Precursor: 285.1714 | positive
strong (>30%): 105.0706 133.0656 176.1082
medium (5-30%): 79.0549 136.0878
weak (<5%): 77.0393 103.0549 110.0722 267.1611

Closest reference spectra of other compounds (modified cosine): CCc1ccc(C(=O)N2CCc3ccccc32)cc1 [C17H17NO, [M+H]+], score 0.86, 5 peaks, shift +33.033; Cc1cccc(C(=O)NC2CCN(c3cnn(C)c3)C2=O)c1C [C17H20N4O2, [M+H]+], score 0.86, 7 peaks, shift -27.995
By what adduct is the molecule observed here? [M+H]+
Monoisotopic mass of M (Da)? 284.1637
Which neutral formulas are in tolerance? C8H22ClFN8 (+0.4 ppm), C16H20N4O (+1.5 ppm), C11H20F4N4 (+6.0 ppm), C10H22F2N4O3 (-6.6 ppm), C12H26ClFN2O2 (-9.0 ppm); 17 CHNOPSFCl formulas within 10 ppm
Give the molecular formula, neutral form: C16H20N4O
Give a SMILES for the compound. Cc1ccc(NCCNC(=O)c2ccc(C)c(C)c2)nn1
MS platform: Bruker timsTOF Pro 2
CE: 40 eV
CCS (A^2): 173.8
